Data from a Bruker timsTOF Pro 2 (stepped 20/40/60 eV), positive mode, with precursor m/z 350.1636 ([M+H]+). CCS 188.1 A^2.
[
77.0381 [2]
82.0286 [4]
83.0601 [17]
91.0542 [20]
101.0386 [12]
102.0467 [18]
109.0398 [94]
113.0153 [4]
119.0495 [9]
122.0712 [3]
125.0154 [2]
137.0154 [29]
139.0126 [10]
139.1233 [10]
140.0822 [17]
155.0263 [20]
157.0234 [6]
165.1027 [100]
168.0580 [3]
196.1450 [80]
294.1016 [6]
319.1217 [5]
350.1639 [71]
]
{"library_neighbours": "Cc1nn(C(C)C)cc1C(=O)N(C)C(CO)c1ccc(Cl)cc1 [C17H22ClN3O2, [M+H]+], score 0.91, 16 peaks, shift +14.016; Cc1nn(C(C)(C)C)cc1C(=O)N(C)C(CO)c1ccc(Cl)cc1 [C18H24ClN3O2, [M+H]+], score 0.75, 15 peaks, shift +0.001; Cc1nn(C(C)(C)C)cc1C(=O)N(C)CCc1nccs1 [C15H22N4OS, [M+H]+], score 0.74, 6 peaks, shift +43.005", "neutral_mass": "349.1557", "formula": "C18H24ClN3O2", "fragments": "196.1450 C10H18N3O+, 165.1027 C9H13N2O+, 155.0263 C8H8ClO+, 137.0154 C8H6Cl+, 109.0398 C5H5N2O+", "rdbe": "8", "groups": "amide, alcohol, benzene ring, pyrazole, aryl chloride", "smiles": "CN(C(=O)c1cnn(CC(C)C)c1C)C(CO)c1ccc(Cl)cc1"}
